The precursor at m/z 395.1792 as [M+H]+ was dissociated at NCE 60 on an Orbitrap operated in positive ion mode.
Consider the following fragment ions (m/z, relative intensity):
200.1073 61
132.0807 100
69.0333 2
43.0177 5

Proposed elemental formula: C23H26N2O2S. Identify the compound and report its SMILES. CCc1ccc(-c2nc(CSCC(=O)NCCc3ccccc3)c(C)o2)cc1. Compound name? iCRT3.
